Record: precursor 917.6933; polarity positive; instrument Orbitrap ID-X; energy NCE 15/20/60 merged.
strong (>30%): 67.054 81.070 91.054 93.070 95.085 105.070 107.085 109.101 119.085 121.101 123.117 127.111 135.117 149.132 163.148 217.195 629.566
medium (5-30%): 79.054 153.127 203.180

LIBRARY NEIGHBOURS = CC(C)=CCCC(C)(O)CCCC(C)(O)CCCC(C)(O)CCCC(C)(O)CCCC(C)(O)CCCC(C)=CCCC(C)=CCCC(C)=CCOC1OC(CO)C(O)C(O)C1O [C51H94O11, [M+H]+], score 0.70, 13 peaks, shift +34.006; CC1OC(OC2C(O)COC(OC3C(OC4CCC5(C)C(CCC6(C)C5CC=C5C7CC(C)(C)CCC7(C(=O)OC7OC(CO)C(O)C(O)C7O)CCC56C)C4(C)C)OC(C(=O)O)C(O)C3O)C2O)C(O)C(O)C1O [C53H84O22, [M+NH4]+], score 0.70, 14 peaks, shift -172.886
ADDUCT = [M+H]+
NEUTRAL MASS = 916.6851
FORMULA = C51H96O13
FRAGMENTS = 127.111 C8H15O+; 109.101 C8H13+; 81.070 C6H9+
CLASS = Prenol lipids / Polyterpenoids
SMILES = CC(C)=CCCC(C)(O)CCCC(C)(O)CCCC(C)(O)CCCC(C)(O)CCCC(C)(O)CCCC(C)(O)C(O)CCC(C)=CCCC(C)=CCOC1OC(CO)C(O)C(O)C1O
